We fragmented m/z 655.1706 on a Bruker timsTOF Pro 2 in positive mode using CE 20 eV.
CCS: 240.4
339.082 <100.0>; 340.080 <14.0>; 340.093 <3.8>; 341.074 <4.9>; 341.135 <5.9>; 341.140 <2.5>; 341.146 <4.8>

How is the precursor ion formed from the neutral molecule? [2M+Na]+. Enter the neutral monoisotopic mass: 316.0915. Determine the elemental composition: C13H20N2O3S2.
